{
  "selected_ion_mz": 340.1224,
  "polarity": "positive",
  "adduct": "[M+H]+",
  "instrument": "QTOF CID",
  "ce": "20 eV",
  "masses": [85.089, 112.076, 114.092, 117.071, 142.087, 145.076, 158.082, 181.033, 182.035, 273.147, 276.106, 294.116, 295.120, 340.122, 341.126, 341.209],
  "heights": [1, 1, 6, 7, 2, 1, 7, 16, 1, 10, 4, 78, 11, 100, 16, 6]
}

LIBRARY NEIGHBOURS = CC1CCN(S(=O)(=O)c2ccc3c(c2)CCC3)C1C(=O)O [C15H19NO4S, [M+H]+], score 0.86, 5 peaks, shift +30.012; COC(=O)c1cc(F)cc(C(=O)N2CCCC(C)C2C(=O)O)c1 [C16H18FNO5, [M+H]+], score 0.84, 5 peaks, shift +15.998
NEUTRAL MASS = 339.1140
FORMULA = C16H21NO5S
NEUTRAL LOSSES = CH2O2 (formic acid (or H2O + CO)) to 294.116
GROUPS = carboxylic acid, alcohol, sulfonamide, benzene ring, piperidine
SMILES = O=C(O)C(O)C1CCN(S(=O)(=O)c2ccc3c(c2)CCC3)CC1
